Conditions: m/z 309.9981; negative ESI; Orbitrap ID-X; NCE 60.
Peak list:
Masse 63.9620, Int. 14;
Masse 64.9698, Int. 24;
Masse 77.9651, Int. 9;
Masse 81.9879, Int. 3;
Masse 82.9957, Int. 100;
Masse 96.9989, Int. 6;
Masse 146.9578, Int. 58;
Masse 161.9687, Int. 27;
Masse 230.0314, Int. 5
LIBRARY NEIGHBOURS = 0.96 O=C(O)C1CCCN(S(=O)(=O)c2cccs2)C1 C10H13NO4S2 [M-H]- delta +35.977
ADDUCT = [M+Cl]-
FORMULA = C10H13NO4S2
SMILES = O=C(O)C1CCN(S(=O)(=O)c2cccs2)CC1
